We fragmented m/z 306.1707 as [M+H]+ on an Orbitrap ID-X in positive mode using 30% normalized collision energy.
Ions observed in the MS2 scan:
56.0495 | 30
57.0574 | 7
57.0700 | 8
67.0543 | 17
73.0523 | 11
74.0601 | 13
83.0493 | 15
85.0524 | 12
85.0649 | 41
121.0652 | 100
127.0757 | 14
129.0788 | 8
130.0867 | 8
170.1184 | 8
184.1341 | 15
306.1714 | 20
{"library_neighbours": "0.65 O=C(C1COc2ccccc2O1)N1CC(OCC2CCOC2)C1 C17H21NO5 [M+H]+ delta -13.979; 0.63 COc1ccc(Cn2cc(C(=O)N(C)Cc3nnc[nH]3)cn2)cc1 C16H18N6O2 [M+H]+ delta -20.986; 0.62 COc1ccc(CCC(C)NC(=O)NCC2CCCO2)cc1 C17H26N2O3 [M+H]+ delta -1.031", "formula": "C17H23NO4", "rdbe": "7", "smiles": "C(=O)(C(C)Oc1ccccc1)N1CC(OCC2CCOC2)C1"}
